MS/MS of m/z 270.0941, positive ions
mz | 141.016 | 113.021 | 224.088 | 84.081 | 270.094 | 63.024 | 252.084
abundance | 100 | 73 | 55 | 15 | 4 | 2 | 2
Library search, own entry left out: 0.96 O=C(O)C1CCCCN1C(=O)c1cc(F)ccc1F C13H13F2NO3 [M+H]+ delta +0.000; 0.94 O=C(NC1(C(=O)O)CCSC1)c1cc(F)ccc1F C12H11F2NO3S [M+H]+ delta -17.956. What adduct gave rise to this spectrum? [M+H]+. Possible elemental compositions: C13H13F2NO3 (+1.8 ppm), C16H12FNO2 (+6.0 ppm), C11H13ClFN5 (+9.2 ppm); 22 CHNOPSFCl formulas within 10 ppm. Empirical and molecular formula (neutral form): C13H13F2NO3. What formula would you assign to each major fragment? 224.088 C12H12F2NO+, 141.016 C7H3F2O+, 113.021 C6H3F2+. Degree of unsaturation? 7. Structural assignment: O=C(O)C1CCCCN1C(=O)c1cc(F)cc(F)c1. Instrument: Bruker timsTOF Pro 2. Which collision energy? stepped 20/40/60 eV. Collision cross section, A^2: 155.5.
